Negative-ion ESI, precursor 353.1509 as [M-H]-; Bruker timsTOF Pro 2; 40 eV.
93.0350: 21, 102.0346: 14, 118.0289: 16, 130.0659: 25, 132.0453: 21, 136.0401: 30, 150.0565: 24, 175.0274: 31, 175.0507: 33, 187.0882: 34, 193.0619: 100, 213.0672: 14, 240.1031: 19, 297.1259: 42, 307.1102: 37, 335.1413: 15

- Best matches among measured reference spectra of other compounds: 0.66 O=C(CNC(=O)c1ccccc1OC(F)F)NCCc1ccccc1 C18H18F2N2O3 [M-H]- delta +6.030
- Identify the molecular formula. C20H22N2O4
- From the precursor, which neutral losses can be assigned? C2H6O (ethanol) to 307.1102
- Groups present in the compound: amide; alcohol; benzene ring
- Write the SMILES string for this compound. CCOc1ccccc1C(=O)NCC(=O)NC1c2ccccc2CC1O
